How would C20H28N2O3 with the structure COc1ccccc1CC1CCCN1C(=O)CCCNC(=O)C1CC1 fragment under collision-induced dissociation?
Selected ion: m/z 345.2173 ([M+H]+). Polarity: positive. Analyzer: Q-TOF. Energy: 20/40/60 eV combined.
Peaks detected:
m/z 69.0336/0.18 [C4H5O+]; 86.0600/0.12 [C4H8NO+]; 91.0545/0.28 [C7H7+]; 93.0703/0.05 [C7H9+]; 121.0653/0.54 [C8H9O+]; 147.0807/0.07 [C10H11O+]; 154.0870/0.14 [C8H12NO2+]; 175.1117/0.11 [C12H15O+]; 192.1389/0.89 [C12H18NO+]; 259.1808/0.30 [C16H23N2O+]; 260.1651/0.56 [C16H22NO2+]; 345.2182/1.00 [C20H29N2O3+].
